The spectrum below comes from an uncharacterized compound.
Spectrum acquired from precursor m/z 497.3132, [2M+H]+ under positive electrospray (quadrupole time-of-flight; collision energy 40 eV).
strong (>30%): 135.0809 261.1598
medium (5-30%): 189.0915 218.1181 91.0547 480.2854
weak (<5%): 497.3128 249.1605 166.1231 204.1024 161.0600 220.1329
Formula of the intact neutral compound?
C14H20N2O2
Compound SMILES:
CCOc1ccccc1CN(C)C(=O)C1CNC1
